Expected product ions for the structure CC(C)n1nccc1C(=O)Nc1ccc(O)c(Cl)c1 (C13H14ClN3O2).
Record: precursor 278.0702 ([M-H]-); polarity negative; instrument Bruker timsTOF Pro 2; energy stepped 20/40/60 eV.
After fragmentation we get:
67.031 128 C3H3N2-
82.067 22 C5H8N-
132.009 86 C7H2NO2-
167.985 644 C7H3ClNO2-
236.023 195 C10H7ClN3O2-
278.070 999 C13H13ClN3O2-
Collision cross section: 165.4
